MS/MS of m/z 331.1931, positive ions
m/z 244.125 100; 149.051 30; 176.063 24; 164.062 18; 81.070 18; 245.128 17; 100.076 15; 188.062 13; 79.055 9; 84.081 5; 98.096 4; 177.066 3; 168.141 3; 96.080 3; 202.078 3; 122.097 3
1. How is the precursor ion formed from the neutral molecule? [M+H]+
2. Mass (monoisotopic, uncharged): 330.1856
3. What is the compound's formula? C18H23FN4O
4. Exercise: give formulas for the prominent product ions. 244.125 C14H15FN3+, 188.062 C10H7FN3+, 176.063 C9H7FN3+, 164.062 C8H7FN3+, 149.051 C8H6FN2+, 100.076 C5H10NO+, 84.081 C5H10N+, 81.070 C6H9+
5. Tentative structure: Fc1cccc2ncnc(N3CCCCC3CN3CCOCC3)c12
6. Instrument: Bruker timsTOF Pro 2
7. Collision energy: 40 eV
8. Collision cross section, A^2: 171.0
